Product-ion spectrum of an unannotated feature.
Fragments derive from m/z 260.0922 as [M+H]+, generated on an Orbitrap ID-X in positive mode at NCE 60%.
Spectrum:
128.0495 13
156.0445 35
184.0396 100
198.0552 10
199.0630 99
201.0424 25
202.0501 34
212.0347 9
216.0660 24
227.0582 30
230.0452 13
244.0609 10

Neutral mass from [M+H]+: 260.0922 - 1.0073 = 259.0849 Da.
Candidates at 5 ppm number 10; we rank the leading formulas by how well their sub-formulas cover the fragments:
C14H13NO4 +1.8 ppm, 98%
C6H15ClFN5O3 +0.7 ppm, 79%
C12H15F2NOS +2.6 ppm, 36%
C7H13N7O2S -0.8 ppm, 8%
Best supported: C14H13NO4, mass error +1.8 ppm, RDBE 9.
Product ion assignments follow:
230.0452 C12H8NO4+, loss of C2H6
227.0582 C13H9NO3+, loss of CH5O
216.0660 C12H10NO3+, loss of C2H4O
202.0501 C11H8NO3+, loss of C3H6O
201.0424 C11H7NO3+, loss of C3H7O
199.0630 C12H9NO2+, loss of C2H5O2
184.0396 C11H6NO2+, loss of C3H8O2
To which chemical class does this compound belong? Organoheterocyclic compounds > Quinolines and derivatives > Furanoquinolines
Family-level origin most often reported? Rutaceae
Everything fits Skimmianine, C14H13NO4, SMILES COc1ccc2c(OC)c3ccoc3nc2c1OC.
